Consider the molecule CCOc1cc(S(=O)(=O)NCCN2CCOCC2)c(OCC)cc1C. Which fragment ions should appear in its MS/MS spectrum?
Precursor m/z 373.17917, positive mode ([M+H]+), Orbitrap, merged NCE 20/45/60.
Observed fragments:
- abundant (> 30 %): 114.09105; 373.17826
- less abundant (5–30 %): 70.06487; 84.08052; 100.07543; 151.07522; 193.06380; 262.09922
- low abundance (≤ 5 %): 42.03375; 83.99015; 95.08522; 139.03903; 171.01126; 199.04234; 261.09097
